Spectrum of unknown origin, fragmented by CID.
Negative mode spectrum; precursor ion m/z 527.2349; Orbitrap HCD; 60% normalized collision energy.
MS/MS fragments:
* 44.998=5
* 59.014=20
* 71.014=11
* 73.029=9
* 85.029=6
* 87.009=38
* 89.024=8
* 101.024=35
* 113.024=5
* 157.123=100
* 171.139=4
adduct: [M+HCOO]-
neutral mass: 482.2363
precursor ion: C22H39O14-
fragments: 157.123 C9H17O2-; 101.024 C4H5O3-; 87.009 C3H3O3-
diagnostic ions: 157.123 = fatty acyl carboxylate 9:0; 113.024 = hexuronic-acid or hexose ring fragment; 59.014 = acetate or sugar cross-ring ion
formula: C21H38O12
rdbe: 3
class: Saccharolipids
groups: ester; alcohol; glycoside
smiles: CC(C)CCCCCC(=O)OCC1OC(OC2OC(CO)C(O)C(O)C2O)C(O)C(O)C1O
